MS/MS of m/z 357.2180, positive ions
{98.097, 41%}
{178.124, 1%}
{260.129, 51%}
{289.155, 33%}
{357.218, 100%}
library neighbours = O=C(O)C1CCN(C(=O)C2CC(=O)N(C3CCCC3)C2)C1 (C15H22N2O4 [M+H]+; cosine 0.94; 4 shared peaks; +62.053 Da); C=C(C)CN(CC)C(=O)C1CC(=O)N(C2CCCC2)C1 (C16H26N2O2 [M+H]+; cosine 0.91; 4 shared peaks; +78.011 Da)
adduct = [M+H]+
neutral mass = 356.2100
candidate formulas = C16H31F3N2OS (-0.5 ppm), C21H28N2O3 (+2.1 ppm), C19H33O4P (-2.6 ppm); 41 CHNOPSFCl formulas within 10 ppm
formula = C21H28N2O3
precursor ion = C21H29N2O3+
groups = amide, lactam, phenol, benzene ring, piperidine
smiles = O=C(C1CC(=O)N(C2CCCC2)C1)N1CCC(c2ccc(O)cc2)CC1
name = 1-cyclopentyl-4-[4-(4-hydroxyphenyl)piperidine-1-carbonyl]pyrrolidin-2-one
instrument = Bruker timsTOF Pro 2
collision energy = 20 eV
ccs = 182.9
